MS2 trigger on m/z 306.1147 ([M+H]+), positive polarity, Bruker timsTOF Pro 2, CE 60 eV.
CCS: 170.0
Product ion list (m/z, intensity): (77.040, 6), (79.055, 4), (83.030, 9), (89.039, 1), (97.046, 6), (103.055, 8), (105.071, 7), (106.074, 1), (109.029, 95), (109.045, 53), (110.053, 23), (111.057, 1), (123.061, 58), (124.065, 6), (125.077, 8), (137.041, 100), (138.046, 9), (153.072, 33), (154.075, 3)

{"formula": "C16H16FNO4", "smiles": "O=C(OC)C(NC(=O)c1ccc(C)o1)c1ccc(F)c(C)c1", "name": "methyl 2-(4-fluoro-3-methylphenyl)-2-[(5-methylfuran-2-yl)formamido]acetate"}
